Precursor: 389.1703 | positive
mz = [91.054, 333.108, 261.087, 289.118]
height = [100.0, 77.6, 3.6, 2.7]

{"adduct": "[M+H]+", "neutral_mass": "388.1634", "formula": "C20H24N2O6", "precursor_ion": "C20H25N2O6+", "fragments": "333.108 C16H17N2O6+; 261.087 C13H13N2O4+; 91.054 C7H7+", "rdbe": "10", "smiles": "CCOC(=O)c1c(OCc2ccccc2)c(=O)ccn1NC(=O)OC(C)(C)C", "instrument": "Orbitrap ID-X", "collision_energy": "NCE 20"}
